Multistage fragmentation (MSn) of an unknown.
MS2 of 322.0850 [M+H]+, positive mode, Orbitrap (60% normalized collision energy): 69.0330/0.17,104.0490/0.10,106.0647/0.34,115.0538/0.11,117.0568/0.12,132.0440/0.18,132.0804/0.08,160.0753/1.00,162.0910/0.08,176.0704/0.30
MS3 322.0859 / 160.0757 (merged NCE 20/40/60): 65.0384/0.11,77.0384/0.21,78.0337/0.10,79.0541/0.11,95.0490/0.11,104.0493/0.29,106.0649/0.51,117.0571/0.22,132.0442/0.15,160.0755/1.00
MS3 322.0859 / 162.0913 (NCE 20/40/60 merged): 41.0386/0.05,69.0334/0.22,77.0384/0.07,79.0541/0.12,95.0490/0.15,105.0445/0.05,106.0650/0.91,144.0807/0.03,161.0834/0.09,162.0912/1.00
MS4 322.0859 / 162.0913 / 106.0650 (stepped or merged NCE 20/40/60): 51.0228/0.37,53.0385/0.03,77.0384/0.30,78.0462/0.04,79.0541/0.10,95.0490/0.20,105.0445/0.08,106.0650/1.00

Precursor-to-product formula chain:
C14H16N3O4S+, minus C4H6N2O3S gives C10H10NO+
C14H16N3O4S+, minus C4H4N2O3S gives C10H12NO+, minus C3H4O gives C7H8N+
1. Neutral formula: C14H15N3O4S
2. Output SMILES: Cc1cc(NS(=O)(=O)c2ccc(N3CCCC3=O)cc2)no1
3. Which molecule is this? N-(5-methyl-1,2-oxazol-3-yl)-4-(2-oxopyrrolidin-1-yl)benzenesulfonamide
